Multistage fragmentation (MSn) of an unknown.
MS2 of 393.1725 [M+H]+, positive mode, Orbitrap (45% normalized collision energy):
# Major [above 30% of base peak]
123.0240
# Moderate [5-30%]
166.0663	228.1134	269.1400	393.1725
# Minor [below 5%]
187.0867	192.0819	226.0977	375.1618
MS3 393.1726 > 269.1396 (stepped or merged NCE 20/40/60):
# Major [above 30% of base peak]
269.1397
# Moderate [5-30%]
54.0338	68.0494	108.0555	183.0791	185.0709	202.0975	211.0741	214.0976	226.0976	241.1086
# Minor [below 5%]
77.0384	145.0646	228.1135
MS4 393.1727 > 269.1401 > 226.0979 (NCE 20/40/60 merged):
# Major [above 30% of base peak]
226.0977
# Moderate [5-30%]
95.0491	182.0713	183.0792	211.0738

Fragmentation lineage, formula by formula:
C22H22FN4O2+ -(C7H5FO)-> C15H17N4O+ -(C2H5N)-> C13H12N3O+
1. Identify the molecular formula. C22H21FN4O2
2. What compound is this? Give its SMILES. COc1ccc(-c2ccc(N3CCN(C(=O)c4cccc(F)c4)CC3)nn2)cc1
